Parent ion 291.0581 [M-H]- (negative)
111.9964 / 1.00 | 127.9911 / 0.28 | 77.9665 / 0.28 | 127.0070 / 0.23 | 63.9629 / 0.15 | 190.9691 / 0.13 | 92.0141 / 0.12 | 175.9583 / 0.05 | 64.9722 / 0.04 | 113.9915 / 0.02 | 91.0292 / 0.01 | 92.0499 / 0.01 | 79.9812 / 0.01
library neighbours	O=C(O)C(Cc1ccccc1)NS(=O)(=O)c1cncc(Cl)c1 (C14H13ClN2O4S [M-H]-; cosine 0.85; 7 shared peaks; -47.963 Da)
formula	C11H17ClN2O3S
fragments	111.9964 C5H3ClN-, 77.9665 NO2S-, 63.9629 O2S-
groups	alcohol; sulfonamide; pyridine; aryl chloride
smiles	CCC(C)C(CO)NS(=O)(=O)c1cncc(Cl)c1
instrument	Bruker timsTOF Pro 2
collision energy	60 eV
ccs	160.6
